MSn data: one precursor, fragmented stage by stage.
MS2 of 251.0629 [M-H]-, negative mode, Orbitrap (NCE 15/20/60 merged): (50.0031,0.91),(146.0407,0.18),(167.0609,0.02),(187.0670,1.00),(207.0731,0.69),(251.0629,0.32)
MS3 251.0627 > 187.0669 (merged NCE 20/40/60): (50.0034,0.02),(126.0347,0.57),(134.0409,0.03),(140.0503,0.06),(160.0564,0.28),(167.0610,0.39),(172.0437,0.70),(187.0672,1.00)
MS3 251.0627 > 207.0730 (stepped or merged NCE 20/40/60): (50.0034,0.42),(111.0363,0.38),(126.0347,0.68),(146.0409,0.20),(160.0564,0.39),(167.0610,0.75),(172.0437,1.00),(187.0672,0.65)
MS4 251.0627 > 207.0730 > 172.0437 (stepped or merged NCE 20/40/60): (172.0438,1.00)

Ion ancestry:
C12H9F2N2O2- -(CHFO2)-> C11H8FN2-
C12H9F2N2O2- -(CO2)-> C11H9F2N2- -(CH4F)-> C10H5FN2-
Give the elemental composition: C12H10F2N2O2. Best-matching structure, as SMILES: Cc1nn(-c2ccccc2)c(C(F)F)c1C(=O)O.
